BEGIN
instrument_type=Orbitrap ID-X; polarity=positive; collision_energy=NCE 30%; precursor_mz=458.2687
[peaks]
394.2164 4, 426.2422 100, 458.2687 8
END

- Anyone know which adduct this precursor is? [M+H]+
- Uncharged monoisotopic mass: 457.2617
- Formulas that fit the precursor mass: C28H37F2NS (-0.1 ppm), C30H35NO3 (-0.6 ppm), C20H41FNO7P (+2.1 ppm), C27H36FNO4 (-3.1 ppm), C20H36ClF4N5 (+4.1 ppm); 46 CHNOPSFCl formulas within 5 ppm
- Give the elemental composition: C30H35NO3
- Deduce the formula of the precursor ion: C30H36NO3+
- Substructure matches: phenol; methoxy; aniline nitrogen; benzene ring; piperidine
- Structure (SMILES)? COC(OC)C1CCN(c2ccc(C3c4ccc(O)cc4CCC3c3ccccc3)cc2)CC1
